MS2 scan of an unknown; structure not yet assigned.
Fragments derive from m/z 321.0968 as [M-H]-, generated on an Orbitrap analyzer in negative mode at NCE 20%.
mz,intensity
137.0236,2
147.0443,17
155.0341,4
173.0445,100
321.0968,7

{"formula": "C16H18O7", "class": "Organic oxygen compounds / Organooxygen compounds", "np_class": "Shikimates and Phenylpropanoids > Phenylpropanoids (C6-C3)", "name": "4-O-Cinnamoylquinic acid", "smiles": "C1(O)CC(O)(C(=O)O)CC(O)C1OC(=O)C=Cc1ccccc1", "reported_from": "Viscum coloratum, Viscum articulatum"}
